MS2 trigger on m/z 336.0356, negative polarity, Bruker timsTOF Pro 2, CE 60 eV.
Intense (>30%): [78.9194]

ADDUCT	[M-H]-
FORMULA	C14H16BrN3O2
SMILES	Cc1oc(Br)cc1C(=O)N1CCCCC1c1ncc[nH]1
